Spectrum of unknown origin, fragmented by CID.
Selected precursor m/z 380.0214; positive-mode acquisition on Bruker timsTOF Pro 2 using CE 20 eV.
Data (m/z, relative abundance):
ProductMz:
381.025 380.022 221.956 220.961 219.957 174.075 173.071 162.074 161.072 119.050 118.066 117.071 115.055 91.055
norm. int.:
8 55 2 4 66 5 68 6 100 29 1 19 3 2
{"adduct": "[M+H]+", "neutral_mass": "379.0132", "formula": "C16H12BrF2N3O", "rdbe": "11", "groups": "aniline nitrogen, benzene ring, aryl fluoride, aryl bromide", "smiles": "Cc1ccccc1-c1nnc(CNc2c(F)cc(F)cc2Br)o1"}
